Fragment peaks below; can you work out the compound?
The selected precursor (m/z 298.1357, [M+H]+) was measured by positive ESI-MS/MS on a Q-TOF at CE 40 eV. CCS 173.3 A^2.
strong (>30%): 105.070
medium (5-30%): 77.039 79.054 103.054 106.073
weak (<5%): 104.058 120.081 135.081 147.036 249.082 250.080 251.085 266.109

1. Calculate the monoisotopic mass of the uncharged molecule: 297.1277
2. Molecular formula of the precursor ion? C17H17FN3O+
3. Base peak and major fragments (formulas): 105.070 C8H9+, 103.054 C8H7+, 79.054 C6H7+, 77.039 C6H5+
4. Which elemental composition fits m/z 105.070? C8H9+
5. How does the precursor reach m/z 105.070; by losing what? C9H8FN3O
6. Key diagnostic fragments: 77.039 = phenyl
7. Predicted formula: C17H16FN3O
8. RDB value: 11
9. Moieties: methoxy, aniline nitrogen, benzene ring, pyrimidine, aryl fluoride
10. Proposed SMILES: COCc1cccc(CNc2ncnc3ccc(F)cc23)c1
